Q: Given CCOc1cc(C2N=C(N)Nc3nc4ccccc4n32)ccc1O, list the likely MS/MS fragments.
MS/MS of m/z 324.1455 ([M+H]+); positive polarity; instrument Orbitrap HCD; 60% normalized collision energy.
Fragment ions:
Big peaks [>30%]: [159.0661 [C8H7N4+], 138.0546, 222.0900, 166.0858, 111.0436 [C6H7O2+]]
